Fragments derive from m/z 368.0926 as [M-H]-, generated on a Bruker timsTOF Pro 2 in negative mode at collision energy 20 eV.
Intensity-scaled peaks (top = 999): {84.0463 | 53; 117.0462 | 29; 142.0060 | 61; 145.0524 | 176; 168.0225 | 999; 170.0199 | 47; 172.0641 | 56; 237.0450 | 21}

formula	C18H16ClN5O2
smiles	CC(C(=O)N1CCOc2ccc(Cl)cc21)n1nnc(-c2ccccc2)n1
name	1-(6-chloro-3,4-dihydro-2H-1,4-benzoxazin-4-yl)-2-(5-phenyl-2H-1,2,3,4-tetrazol-2-yl)propan-1-one
